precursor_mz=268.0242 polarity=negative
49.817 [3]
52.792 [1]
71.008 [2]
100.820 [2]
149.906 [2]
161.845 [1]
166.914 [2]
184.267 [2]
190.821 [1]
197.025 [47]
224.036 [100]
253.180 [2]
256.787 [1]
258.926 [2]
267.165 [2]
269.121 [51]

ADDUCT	[M-H]-
CANDIDATE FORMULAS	C12H9F2NO2S (-2.7 ppm), C18H7NS (+5.8 ppm), C15H5F2NO2 (+9.8 ppm); 34 CHNOPSFCl formulas within 10 ppm
FORMULA	C12H9F2NO2S
GROUPS	carboxylic acid; benzene ring; thiazole
SMILES	Cc1nc(-c2ccc(C(F)F)cc2)sc1C(=O)O
INSTRUMENT	Bruker timsTOF Pro 2
COLLISION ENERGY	stepped 20/40/60 eV
CCS	247.8
